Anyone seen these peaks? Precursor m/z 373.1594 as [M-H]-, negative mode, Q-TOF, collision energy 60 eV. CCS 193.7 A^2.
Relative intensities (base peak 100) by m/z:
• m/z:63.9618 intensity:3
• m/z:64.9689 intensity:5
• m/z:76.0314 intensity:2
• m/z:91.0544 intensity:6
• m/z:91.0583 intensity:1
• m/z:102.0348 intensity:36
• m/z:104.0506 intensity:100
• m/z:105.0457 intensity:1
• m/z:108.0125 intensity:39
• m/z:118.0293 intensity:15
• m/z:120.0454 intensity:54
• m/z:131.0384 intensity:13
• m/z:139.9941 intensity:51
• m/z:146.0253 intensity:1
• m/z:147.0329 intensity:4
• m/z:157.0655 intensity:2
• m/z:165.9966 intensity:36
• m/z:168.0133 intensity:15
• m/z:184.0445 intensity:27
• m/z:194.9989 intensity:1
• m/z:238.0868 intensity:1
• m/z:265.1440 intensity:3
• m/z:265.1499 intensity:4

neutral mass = 374.1664
formula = C20H26N2O3S
groups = amide; sulfonamide; benzene ring
smiles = CC(C)Cc1ccccc1C(=O)NCc1ccc(S(=O)(=O)N(C)C)cc1
